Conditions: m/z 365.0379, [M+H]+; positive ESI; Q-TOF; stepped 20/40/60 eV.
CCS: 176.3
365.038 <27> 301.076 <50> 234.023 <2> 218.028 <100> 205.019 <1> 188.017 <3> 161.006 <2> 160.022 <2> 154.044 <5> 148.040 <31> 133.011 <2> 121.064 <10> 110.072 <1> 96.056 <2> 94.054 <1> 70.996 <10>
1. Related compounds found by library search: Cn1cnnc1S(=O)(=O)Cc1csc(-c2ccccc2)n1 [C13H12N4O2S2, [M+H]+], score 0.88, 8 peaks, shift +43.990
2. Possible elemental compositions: C14H18ClO5PS (+1.4 ppm), C14H12N4O4S2 (+1.7 ppm), C10H18ClO10P (-5.5 ppm), C11H22ClO5PS2 (-7.8 ppm); 170 CHNOPSFCl formulas within 10 ppm
3. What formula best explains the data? C14H12N4O4S2
4. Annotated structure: Cn1ncnc1S(=O)(=O)Cc1csc(-c2ccc3c(c2)OCO3)n1
